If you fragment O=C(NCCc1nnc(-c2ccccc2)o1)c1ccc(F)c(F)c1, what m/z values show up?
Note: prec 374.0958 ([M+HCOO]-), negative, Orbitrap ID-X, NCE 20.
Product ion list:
44.9977 11
156.0260 100
159.0558 3
328.0896 16
